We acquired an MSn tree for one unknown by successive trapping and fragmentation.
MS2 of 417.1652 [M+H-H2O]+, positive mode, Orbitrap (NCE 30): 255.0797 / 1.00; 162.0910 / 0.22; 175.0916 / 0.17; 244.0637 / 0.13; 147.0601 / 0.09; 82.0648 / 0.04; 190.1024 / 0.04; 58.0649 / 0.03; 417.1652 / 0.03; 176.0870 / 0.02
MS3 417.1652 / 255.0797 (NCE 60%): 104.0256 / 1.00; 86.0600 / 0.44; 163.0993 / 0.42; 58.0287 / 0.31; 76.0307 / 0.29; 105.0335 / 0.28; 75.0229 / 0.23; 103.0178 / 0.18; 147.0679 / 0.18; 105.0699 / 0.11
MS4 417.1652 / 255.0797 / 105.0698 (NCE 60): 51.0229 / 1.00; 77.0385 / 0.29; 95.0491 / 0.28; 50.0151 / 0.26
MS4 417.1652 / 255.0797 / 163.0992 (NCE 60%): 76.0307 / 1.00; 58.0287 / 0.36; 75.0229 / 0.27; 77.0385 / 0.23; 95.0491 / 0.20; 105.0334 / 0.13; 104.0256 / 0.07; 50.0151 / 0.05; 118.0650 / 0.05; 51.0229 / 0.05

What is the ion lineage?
C22H26FN2O3S+, minus C11H11F gives C11H15N2O3S+, minus C3H6N2O3S gives C8H9+
C22H26FN2O3S+, minus C11H11F gives C11H15N2O3S+, minus CH2NO2S gives C10H13NO+
FORMULA: C22H27FN2O4S
SMILES: CCN(C)C(=O)c1cccc(S(=O)(=O)N2CCC(O)(Cc3ccccc3F)CC2)c1
